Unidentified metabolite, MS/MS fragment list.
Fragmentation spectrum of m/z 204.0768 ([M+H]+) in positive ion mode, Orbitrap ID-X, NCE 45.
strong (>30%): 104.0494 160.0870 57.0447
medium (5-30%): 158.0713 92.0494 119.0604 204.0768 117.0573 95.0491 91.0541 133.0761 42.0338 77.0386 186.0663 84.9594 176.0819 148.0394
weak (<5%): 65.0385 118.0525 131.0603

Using [M+H]+, the arithmetic 204.0768 - 1.0073 gives 203.0695 Da for M.
Against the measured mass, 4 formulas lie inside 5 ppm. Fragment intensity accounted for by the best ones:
C10H9N3O2 +0.2 ppm, 98%
C7H13ClF3N +3.3 ppm, 0%
C5H12F3N3S -4.3 ppm, 18%
C5H10ClN7 +4.4 ppm, 14%
m/z 160.0870: C9H10N3+ (C10H9N3O2); unassigned (C5H12F3N3S).
Best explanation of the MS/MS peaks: C10H9N3O2 (+0.2 ppm, RDBE 8).
Fragment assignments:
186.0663 C10H8N3O+, loss of water (H2O)
160.0870 C9H10N3+, loss of carbon dioxide (CO2)
158.0713 C9H8N3+, loss of formic acid (or H2O + CO) (CH2O2)
95.0491 C6H7O+, loss of C4H3N3O
77.0386 C6H5+, loss of C4H5N3O2; phenyl
Pieces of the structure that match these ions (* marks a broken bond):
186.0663 *C(=O)c1ccc(-c2ncn(C)n2)cc1
160.0870 *c1ccc(-c2ncn(C)n2)cc1
158.0713 *c1ccc(-c2ncn(C)n2)cc1
77.0386 *c1ccc(*)cc1
In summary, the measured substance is c1cc(C(=O)O)ccc1-c1ncn(C)n1, of composition C10H9N3O2.
